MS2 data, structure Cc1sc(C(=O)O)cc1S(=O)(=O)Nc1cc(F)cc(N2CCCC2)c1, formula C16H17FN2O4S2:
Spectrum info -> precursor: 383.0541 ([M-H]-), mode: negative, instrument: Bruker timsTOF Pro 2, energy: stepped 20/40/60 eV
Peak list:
383.0547[287]
339.0646[1000]
179.0998[444]
178.0928[50]
159.9652[40]
96.0044[156]
CCS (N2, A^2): 184.5
